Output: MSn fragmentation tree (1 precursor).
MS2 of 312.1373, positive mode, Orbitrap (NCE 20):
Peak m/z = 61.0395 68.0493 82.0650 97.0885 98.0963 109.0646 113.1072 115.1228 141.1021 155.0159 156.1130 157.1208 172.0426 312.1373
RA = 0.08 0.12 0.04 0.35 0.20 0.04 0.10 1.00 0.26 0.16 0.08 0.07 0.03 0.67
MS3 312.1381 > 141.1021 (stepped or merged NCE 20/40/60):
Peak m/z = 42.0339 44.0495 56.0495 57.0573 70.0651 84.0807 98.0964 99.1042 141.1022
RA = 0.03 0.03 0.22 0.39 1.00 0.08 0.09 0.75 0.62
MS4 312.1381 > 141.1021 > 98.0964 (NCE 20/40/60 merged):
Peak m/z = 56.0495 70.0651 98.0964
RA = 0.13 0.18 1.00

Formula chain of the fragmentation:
C14H22N3O3S+ -(C7H9NO2S)-> C7H13N2O+ -(CHNO)-> C6H12N+
ADDUCT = [M+H]+
FORMULA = C14H21N3O3S
CLASS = Benzenoids > Benzene and substituted derivatives > Benzenesulfonamides
NAME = tolazamide
SMILES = C1CCCCN(NC(=O)NS(=O)(=O)c2ccc(C)cc2)C1
